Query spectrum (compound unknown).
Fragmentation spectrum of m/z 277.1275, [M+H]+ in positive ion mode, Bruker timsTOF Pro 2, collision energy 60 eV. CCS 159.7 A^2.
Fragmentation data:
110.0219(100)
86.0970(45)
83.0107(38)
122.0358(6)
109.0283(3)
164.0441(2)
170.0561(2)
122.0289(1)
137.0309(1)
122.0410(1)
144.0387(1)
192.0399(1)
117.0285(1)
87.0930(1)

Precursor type [M+H]+; M(neutral) = 277.1275 - 1.0073 = 276.1202 Da.
Within 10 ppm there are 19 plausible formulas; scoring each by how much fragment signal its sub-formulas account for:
C11H15F3N4O +1.5 ppm, 99%
C9H12N10O +2.4 ppm, 97%
C8H16F4N4O2 -2.6 ppm, 98%
C9H20F3N2O2P -4.4 ppm, 98%
C13H16N4O3 -7.3 ppm, 98%
Fragment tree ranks C11H15F3N4O first (+1.5 ppm, RDBE 5).
Here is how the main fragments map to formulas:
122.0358 C5H4N3O+, loss of C6H12F3N
86.0970 C5H12N+, loss of C6H4F3N3O
83.0107 C2H2F3+, loss of C9H14N4O
The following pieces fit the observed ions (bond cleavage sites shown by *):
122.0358 *Cn1cc(NC(*)=O)cn1
86.0970 *N(CC)C1CC1
83.0107 *CC(F)(F)F
So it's C1CC1N(CC)C(=O)Nc1cnn(CC(F)(F)F)c1, which fits C11H15F3N4O.
